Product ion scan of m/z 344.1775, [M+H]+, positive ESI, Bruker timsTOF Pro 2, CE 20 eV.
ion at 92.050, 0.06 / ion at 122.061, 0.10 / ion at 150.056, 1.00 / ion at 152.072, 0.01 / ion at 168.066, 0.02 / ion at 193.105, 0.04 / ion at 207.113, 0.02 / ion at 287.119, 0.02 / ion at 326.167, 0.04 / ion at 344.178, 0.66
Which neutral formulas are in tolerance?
C21H26ClNO (-0.2 ppm), C19H22FN3O2 (+1.8 ppm), C11H29N5O3S2 (-2.8 ppm), C11H21N9O4 (-4.2 ppm); 44 CHNOPSFCl formulas within 10 ppm
What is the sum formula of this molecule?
C19H22FN3O2
Precursor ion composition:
C19H23FN3O2+
Formula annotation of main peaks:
326.167 C19H21FN3O+; 150.056 C8H8NO2+; 92.050 C6H6N+
Elucidated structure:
COc1cc(C)cnc1C(=O)N1CCN(c2cccc(F)c2)CC1C
